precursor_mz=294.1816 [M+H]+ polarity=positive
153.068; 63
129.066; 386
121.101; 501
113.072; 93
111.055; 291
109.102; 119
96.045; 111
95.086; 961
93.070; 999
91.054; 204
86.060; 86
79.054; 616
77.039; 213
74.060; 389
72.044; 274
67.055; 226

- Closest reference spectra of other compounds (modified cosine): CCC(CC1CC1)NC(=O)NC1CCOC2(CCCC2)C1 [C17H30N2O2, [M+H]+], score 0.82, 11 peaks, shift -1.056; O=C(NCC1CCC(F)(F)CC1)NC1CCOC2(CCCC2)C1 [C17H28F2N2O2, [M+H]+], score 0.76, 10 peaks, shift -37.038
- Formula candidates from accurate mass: C15H23N3O3 (+1.3 ppm), C13H28NO4P (-4.3 ppm), C8H20FN9O2 (+6.6 ppm); 13 CHNOPSFCl formulas within 10 ppm
- Neutral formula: C15H23N3O3
- Inferred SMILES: N(C(=O)NC1CCOC2(CCCC2)C1)c1c(C)noc1C
- Which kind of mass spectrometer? Bruker timsTOF Pro 2
- Collision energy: 40 eV
- Collision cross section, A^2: 166.4
